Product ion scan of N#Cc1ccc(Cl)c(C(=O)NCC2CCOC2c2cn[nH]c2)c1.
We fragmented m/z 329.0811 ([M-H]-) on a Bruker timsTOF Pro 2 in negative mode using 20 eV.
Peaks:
high (above 30% of base peak) | 192.078 [C9H10N3O2-]
mid (5-30%) | 135.057 [C7H7N2O-], 135.996 [C7H3ClN-], 137.072 [C7H9N2O-], 329.081 [C16H14ClN4O2-]
low (below 5%) | 72.010, 148.089 [C8H10N3-]
CCS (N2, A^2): 177.3
